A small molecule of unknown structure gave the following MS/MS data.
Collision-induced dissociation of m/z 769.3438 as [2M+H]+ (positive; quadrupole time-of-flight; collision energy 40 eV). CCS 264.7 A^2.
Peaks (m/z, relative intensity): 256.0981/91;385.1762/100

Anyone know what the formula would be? C21H24N2O5. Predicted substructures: carboxylic acid, amide, benzene ring, pyridine, piperidine. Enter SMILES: CCOc1cc(C(=O)N2CCC(C(=O)O)CC2)ccc1OCc1cccnc1.
